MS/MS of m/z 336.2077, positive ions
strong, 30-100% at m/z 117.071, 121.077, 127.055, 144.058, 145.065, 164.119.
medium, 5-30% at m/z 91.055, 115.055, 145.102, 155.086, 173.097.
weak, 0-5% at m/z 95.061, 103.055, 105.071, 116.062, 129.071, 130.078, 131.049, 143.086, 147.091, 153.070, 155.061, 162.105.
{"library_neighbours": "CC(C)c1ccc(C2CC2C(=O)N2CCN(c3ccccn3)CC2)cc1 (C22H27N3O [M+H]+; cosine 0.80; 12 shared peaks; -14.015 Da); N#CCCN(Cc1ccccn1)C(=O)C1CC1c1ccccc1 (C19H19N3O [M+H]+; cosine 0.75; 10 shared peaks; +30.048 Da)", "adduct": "[M+H]+", "neutral_mass": "335.1998", "formula": "C21H25N3O", "precursor_ion": "C21H26N3O+", "diagnostic_ions": "91.055 = benzyl/tropylium", "smiles": "CCc1ccccc1C1CC1C(=O)N1CCN(c2ccccn2)CC1", "name": "1-[(1R,2R)-2-(2-ethylphenyl)cyclopropanecarbonyl]-4-(pyridin-2-yl)piperazine", "instrument": "Bruker timsTOF Pro 2", "collision_energy": "40 eV", "ccs": "180.6"}
